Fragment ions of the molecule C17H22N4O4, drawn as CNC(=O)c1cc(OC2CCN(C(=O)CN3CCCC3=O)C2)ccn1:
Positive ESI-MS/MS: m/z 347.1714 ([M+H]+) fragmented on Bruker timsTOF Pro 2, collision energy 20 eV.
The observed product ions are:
98.060:34
126.055:80
135.055:3
153.066:35
195.113:14
222.124:17
347.172:100
Ion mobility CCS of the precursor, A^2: 172.1
